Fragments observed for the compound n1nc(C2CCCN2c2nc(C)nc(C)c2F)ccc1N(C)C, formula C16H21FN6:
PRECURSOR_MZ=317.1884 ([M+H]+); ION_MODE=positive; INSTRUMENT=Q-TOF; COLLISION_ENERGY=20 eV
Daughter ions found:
{"peaks": {"142.0786": [5, "C6H9FN3+"],"176.1188": [100, "C10H14N3+"],"252.1251": [3, "C14H14N5+"],"256.1566": [36, "C14H18N5+"],"269.1514": [49, "C14H17N6+"],"297.1829": [73, "C16H21N6+"],"317.1889": [63, "C16H22FN6+"]}}
